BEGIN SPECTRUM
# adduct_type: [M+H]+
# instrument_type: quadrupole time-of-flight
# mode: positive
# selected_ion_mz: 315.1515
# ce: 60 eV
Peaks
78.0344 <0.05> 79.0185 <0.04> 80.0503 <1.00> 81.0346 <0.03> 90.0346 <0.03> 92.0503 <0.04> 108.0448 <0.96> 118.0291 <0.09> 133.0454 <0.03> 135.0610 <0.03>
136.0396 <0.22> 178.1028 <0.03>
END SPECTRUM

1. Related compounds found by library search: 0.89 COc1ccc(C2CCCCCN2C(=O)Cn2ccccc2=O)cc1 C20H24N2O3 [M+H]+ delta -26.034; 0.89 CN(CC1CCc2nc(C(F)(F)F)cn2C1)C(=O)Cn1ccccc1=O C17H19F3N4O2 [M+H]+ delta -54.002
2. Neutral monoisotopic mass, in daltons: 314.1431
3. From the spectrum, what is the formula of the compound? C18H19FN2O2
4. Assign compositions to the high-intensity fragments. 136.0396 C7H6NO2+, 135.0610 C9H8F+, 118.0291 C7H4NO+, 108.0448 C6H6NO+
5. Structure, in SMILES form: O=C(O)c1cncc(CN2CCC(c3cccc(F)c3)CC2)c1
